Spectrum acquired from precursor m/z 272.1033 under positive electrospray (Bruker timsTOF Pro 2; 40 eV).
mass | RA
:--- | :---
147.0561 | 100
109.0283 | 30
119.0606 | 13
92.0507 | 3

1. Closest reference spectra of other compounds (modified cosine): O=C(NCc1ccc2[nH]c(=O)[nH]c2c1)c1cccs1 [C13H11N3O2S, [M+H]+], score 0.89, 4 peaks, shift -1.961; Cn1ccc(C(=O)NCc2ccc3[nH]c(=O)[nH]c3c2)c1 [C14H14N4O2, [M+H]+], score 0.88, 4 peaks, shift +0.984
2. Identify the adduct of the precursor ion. [M+H]+
3. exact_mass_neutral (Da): 271.0957
4. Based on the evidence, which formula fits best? C14H13N3O3
5. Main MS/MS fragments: 147.0561 C8H7N2O+; 119.0606 C7H7N2+; 109.0283 C6H5O2+
6. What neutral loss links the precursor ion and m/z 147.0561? C6H7NO2
7. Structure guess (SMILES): Cc1ccoc1C(=O)NCc1ccc2[nH]c(=O)[nH]c2c1
